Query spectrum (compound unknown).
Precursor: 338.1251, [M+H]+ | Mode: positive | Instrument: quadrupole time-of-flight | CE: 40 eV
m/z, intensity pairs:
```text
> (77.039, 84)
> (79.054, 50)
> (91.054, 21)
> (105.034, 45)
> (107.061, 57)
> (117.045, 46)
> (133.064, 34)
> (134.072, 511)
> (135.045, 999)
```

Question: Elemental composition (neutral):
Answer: C17H15N5O3
Question: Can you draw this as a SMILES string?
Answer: O=C(CCc1ccc2c(c1)OCO2)Nc1cccc(-n2cnnn2)c1
